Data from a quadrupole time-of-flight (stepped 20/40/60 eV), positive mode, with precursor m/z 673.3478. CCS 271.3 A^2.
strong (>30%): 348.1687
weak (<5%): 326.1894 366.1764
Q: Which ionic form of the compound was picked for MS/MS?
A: [2M+Na]+
Q: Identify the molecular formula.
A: C19H23N3O2
Q: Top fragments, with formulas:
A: 348.1687 C19H23N3NaO2+
